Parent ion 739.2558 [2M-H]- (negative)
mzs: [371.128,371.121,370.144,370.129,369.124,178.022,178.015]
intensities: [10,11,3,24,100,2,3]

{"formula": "C18H19ClN6O", "fragments": "369.124 C18H18ClN6O-", "rdbe": "12", "groups": "amide, benzene ring, piperidine, pyrazole, pyrimidine, aryl chloride", "smiles": "CC(=O)Nc1c[nH]nc1C1CCCN(c2ncnc3cc(Cl)ccc23)C1", "instrument": "Bruker timsTOF Pro 2", "collision_energy": "40 eV", "ccs": "258.8"}
